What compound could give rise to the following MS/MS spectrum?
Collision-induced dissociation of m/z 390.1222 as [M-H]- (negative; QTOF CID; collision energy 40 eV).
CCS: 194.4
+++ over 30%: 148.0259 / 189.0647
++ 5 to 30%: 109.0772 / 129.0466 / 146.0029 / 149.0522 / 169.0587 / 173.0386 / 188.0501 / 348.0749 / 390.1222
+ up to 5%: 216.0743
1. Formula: C15H20F3N5O2S
2. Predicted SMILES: CC(C)n1cnc(S(=O)(=O)NCC2CCc3nc(C(F)(F)F)cn3C2)c1
